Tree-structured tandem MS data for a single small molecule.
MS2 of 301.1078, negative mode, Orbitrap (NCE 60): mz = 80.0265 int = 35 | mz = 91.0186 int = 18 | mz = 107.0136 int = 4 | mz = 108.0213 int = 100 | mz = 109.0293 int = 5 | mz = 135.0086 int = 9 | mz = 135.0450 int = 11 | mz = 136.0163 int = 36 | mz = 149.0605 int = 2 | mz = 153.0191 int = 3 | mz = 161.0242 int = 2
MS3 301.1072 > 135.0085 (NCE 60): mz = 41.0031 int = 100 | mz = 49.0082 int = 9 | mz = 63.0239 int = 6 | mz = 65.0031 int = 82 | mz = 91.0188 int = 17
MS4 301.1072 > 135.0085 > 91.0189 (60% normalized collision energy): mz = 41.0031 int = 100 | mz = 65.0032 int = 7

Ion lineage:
C17H17O5- -(C10H14O2)-> C7H3O3- -(CO2)-> C6H3O-
Q: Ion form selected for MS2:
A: [M-H]-
Q: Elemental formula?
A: C17H18O5
Q: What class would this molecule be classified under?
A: Alpha-methyldeoxybenzoin flavonoids
Q: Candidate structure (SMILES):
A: COc1cc(OC)cc(C(C)C(=O)c2ccc(O)cc2O)c1
